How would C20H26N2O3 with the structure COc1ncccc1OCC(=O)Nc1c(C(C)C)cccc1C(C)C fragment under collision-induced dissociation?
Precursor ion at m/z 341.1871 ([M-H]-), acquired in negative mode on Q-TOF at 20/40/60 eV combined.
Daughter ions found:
109.0171 / 100 C5H3NO2-, 124.0405 / 94 C6H6NO2-, 253.1718 / 3 C17H21N2-, 281.1654 / 56 C18H21N2O-, 283.1811 / 6 C18H23N2O-, 341.1868 / 24 C20H25N2O3-
